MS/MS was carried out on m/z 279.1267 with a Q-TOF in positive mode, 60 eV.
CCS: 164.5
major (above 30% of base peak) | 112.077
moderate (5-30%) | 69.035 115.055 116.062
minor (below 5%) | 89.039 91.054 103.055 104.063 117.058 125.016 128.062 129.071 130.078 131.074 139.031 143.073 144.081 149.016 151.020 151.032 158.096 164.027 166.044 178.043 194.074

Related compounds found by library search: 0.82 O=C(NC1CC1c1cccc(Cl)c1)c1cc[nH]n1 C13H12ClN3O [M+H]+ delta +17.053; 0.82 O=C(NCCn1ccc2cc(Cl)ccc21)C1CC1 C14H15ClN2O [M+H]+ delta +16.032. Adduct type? [M+H]+. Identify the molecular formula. C15H19ClN2O. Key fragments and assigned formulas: 125.016 C7H6Cl+, 116.062 C9H8+, 115.055 C9H7+, 112.077 C6H10NO+, 69.035 C4H5O+. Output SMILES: c12cccc(Cl)c1CCN(CCNC(=O)C1CC1)C2.
